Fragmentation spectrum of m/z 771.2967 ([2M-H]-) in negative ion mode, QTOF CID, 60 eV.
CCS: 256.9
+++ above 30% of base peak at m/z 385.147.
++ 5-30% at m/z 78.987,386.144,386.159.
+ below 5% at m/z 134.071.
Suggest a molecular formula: C18H22N6O2S
What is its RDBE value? 11
Functional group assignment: sulfonamide, benzene ring, piperidine, pyrazole, pyrimidine
Report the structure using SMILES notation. Cc1ccc2ncnc(N3CCCC(c4n[nH]cc4NS(C)(=O)=O)C3)c2c1
